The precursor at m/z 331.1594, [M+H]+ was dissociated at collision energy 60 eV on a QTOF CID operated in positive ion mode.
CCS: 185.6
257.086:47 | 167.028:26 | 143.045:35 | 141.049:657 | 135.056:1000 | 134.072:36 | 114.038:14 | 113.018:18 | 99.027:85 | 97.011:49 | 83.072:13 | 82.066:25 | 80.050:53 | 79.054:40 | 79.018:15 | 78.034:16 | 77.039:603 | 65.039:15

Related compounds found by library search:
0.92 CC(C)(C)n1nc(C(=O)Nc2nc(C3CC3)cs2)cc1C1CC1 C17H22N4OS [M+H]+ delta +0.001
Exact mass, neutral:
330.1514
Give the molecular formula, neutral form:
C17H22N4OS
Major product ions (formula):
257.086 C13H13N4S+, 141.049 C6H9N2S+, 135.056 C7H7N2O+, 134.072 C7H8N3+
Name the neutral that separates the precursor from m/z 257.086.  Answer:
C4H10O
Rings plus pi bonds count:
9
Candidate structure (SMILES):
CC(C)(C)n1nc(C(=O)Nc2nc3c(s2)CCC3)cc1C1CC1
